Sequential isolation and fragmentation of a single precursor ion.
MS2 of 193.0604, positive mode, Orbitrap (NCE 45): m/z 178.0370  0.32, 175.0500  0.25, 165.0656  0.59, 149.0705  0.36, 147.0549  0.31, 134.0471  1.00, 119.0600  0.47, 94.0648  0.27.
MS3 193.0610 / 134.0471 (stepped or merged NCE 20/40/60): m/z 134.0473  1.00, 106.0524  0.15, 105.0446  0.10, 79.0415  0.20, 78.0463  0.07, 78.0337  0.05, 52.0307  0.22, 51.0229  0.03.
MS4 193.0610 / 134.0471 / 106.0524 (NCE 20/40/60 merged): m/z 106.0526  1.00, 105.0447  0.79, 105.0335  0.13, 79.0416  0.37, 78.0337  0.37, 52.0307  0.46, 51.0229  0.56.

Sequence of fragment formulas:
C9H9N2O3+, minus C2H3O2 gives C7H6N2O+, minus CO gives C6H6N2+
1. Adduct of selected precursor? [M+H]+
2. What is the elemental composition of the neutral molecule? C9H8N2O3
3. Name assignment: 4-hydroxy-1-methyl-1H-indazole-6-carboxylic acid
4. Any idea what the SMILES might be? Cn1ncc2c(O)cc(C(=O)O)cc21
